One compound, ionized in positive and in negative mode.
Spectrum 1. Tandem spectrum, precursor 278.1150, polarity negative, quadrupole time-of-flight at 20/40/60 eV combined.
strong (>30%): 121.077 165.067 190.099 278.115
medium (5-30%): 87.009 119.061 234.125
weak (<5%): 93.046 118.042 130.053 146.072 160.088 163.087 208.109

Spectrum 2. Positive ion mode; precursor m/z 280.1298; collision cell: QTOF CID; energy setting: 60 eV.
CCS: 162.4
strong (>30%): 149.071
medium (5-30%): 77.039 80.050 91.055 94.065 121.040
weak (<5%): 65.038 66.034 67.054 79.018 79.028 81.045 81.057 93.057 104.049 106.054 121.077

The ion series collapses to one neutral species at 279.1223 from 278.1150 as [M-H]-, 279.1225 from 280.1298 as [M+H]+.
Formula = C13H17N3O4
Fragments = from the [M-H]- precursor, 190.099 C10H12N3O-, 165.067 C8H9N2O2-, 121.077 C7H9N2-, 119.061 C7H7N2-, 87.009 C3H3O3-
Smiles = [nH]1nc(C(=O)N2CCOC(C(=O)O)C2)c2c1CCCC2
